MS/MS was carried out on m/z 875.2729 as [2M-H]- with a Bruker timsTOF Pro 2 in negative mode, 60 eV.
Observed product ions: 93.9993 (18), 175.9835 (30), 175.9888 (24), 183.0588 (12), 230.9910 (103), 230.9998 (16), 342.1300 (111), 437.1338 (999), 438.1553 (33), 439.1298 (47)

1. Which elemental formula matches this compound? C19H26N4O4S2
2. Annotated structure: CCN(Cc1ccc(C(=O)N(C)C)cc1)C(=O)NCc1ccc(S(=O)(=O)NC)s1
